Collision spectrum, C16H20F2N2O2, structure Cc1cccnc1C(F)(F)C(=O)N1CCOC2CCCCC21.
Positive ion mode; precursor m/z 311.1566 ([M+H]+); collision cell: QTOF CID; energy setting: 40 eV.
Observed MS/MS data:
Product m/z	rel_int
213.084	23
193.077	9
173.071	14
169.057	3
163.067	13
145.076	4
142.047	100
135.048	3
124.112	3
124.056	3
122.040	2
92.050	4
81.070	3
